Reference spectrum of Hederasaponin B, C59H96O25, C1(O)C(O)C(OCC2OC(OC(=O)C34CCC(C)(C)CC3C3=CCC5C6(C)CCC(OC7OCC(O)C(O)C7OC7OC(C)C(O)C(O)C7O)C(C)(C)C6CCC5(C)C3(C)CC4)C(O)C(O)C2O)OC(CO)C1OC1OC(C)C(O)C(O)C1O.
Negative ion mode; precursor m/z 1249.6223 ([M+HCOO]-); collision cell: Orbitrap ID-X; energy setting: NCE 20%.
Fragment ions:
STRONG (> 30 %):
101.024 [C4H5O3-] 161.045 [C6H9O5-] 247.081 [C10H15O7-] 469.155 [C18H29O14-]
MEDIUM (5–30 %):
125.024 [C6H5O3-] 143.034 [C6H7O4-] 163.060 [C6H11O5-] 323.097 [C12H19O10-] 367.123 [C14H23O11-]
